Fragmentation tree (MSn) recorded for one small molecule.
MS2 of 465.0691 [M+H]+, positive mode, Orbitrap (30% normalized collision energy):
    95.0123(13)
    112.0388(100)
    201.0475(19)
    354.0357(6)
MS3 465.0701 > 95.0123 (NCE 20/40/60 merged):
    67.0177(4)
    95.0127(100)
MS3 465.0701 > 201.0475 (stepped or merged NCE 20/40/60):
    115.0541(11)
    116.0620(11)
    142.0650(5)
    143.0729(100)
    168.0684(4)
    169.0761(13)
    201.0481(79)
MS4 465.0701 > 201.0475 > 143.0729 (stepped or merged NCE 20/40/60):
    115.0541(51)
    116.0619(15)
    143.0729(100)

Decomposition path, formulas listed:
C22H17N4O4S2+ -(C17H14N4O2S2)-> C5H3O2+
formula	C22H16N4O4S2
smiles	C(=S)(NC(=O)c1ccco1)Nc1cccc2c(NC(=S)NC(=O)c3ccco3)cccc12
